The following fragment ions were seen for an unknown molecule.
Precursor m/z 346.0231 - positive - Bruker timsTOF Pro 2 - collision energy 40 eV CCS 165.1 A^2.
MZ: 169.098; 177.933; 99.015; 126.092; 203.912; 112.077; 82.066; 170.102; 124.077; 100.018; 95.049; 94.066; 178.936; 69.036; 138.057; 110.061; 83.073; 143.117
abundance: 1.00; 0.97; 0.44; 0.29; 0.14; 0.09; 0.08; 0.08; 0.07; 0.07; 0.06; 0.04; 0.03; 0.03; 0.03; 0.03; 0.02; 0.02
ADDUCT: [M+H]+
FORMULA: C12H16BrN3O2S
NAME: 1-(4-bromothiophen-3-yl)-3-[2-(1-methyl-5-oxopyrrolidin-3-yl)ethyl]urea
SMILES: c1scc(Br)c1NC(=O)NCCC1CC(=O)N(C)C1
